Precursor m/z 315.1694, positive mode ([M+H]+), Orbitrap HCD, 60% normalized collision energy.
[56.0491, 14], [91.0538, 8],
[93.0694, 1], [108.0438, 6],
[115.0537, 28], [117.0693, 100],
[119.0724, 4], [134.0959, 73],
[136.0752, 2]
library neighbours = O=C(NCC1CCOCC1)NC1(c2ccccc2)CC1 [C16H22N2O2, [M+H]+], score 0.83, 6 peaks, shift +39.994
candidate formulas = C13H22F4N2O2 (+1.2 ppm), C18H22N2O3 (-2.9 ppm), C12H27ClN2O5 (+4.1 ppm); 17 CHNOPSFCl formulas within 5 ppm
formula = C18H22N2O3
smiles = CCOc1ccc(NC(=O)NCC(C)(O)c2ccccc2)cc1
name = 1-(4-ethoxyphenyl)-3-(2-hydroxy-2-phenylpropyl)urea
